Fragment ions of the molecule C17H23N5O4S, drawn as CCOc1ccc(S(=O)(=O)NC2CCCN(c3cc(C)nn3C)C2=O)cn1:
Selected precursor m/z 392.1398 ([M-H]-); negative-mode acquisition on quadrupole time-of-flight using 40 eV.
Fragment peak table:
76.0200:2 94.0301:3 110.0729:9 122.0615:70 156.9827:6 171.9942:3 173.0023:11 186.0228:100 201.0336:74 364.1465:13 392.1407:3
